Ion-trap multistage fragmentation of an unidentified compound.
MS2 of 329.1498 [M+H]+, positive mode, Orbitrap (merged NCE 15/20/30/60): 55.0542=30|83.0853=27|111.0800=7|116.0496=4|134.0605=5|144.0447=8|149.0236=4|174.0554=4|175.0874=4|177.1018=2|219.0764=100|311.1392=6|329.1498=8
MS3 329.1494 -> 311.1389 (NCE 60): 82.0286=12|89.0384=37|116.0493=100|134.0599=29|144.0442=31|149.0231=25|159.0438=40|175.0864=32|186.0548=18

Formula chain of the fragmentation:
C18H21N2O4+ -(H2O)-> C18H19N2O3+
FORMULA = C18H20N2O4
SMILES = O=C(CC1CCCC1)NCc1cc(-c2ccc3c(c2)OCO3)on1
